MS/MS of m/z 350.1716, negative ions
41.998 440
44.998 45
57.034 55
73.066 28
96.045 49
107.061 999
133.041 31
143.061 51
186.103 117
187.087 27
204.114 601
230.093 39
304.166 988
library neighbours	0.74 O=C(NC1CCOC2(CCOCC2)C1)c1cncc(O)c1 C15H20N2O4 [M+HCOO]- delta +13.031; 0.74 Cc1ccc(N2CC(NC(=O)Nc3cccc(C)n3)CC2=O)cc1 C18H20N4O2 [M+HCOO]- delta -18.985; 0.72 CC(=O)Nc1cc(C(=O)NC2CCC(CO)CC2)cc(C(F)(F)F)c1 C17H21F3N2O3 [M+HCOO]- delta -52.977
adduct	[M+HCOO]-
formula	C16H23N3O3
neutral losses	CH2O2 (formic acid from the adduct) to 304.166
smiles	CC(C)(C)OC(=O)N1CCC(C(=O)Nc2ccccc2N)C1
name	tert-butyl 3-[(2-aminophenyl)carbamoyl]pyrrolidine-1-carboxylate
instrument	Orbitrap ID-X, MSn scans merged into one pseudo-MS2
collision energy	merged NCE 15/20/40/60
